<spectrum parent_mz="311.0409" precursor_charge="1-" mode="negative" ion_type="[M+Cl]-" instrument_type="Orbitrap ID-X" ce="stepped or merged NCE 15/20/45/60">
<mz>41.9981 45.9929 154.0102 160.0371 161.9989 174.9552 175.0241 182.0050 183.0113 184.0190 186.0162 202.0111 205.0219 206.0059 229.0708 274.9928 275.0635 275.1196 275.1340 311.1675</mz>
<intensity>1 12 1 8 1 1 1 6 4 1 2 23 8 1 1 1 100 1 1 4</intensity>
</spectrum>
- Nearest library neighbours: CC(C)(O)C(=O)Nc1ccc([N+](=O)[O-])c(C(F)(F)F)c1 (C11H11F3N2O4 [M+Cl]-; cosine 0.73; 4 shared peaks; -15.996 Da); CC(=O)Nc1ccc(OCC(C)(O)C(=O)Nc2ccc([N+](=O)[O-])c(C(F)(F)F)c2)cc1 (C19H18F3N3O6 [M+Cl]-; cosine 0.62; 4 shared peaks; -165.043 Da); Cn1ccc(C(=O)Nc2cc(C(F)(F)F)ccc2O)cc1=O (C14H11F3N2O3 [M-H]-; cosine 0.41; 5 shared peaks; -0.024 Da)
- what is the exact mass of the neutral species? 276.0722
- What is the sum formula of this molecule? C11H11F3N2O3
- Assigned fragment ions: 275.0635 C11H10F3N2O3-; 45.9929 NO2-
- From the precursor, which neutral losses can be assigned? ClH (hydrogen chloride) to 275.0635
- Connectivity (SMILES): CC(C)C(=O)Nc1ccc([N+](=O)[O-])c(C(F)(F)F)c1
- What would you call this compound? flutamide
